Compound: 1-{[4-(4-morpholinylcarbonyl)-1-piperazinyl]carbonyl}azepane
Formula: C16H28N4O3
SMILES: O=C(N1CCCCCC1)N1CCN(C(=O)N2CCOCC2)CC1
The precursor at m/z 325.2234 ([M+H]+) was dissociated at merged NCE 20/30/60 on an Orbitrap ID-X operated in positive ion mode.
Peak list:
Faint (below 5%):
238.1551 [C12H20N3O2+], 114.0545 [C5H8NO2+], 70.0283 [C3H4NO+]
Moderate (5-30%):
83.0851 [C6H11+], 98.0960 [C6H12N+]
Intense (above 30% of base peak):
126.0909 [C7H12NO+], 55.0539 [C4H7+], 325.2236 [C16H29N4O3+]
